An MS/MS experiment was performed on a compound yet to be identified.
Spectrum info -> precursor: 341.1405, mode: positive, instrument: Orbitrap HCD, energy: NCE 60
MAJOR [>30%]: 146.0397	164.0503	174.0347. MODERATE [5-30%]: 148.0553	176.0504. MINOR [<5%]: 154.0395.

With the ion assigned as [M+H]+, the free molecule has mass 341.1405 - 1.0073 = 340.1332.
Elemental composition C18H17FN4O2 (-1.0 ppm, RDBE 12), picked from 31 formulas within 5 ppm.
Consistent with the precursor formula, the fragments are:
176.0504 C10H7FNO+, loss of C8H11N3O
174.0347 C10H5FNO+, loss of C8H13N3O
148.0553 C9H7FN+, loss of C9H11N3O2
146.0397 C9H5FN+, loss of C9H13N3O2
Which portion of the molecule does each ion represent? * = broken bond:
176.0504 *C(=O)c1cnc2ccc(F)cc2c1
174.0347 *C(=O)c1cnc2ccc(F)cc2c1
148.0553 *c1cnc2ccc(F)cc2c1
146.0397 *c1cnc2ccc(F)cc2c1
Structure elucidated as Cc1nc(C2CCCCN2C(=O)c2cnc3ccc(F)cc3c2)no1; its formula is C18H17FN4O2.
